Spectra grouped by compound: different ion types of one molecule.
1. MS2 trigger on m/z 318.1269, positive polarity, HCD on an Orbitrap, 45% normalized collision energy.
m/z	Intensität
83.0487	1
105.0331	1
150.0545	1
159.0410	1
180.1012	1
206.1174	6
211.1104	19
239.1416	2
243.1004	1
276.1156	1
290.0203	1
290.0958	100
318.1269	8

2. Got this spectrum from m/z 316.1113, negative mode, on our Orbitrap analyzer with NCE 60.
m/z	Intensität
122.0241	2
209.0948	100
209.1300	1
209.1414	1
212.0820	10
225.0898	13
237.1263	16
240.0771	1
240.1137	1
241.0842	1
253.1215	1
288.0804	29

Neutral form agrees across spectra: 317.1196 from 318.1269 as [M+H]+, 317.1186 from 316.1113 as [M-H]-.
{"formula": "C16H19N3O2S", "fragments": "from the [M-H]- precursor, 288.0804 C14H14N3O2S-, 237.1263 C15H15N3-, 209.0948 C13H11N3-", "smiles": "Cc1nc(Nc2ccc(S(C)(=O)=O)cc2)cc(C2CCC2)n1"}
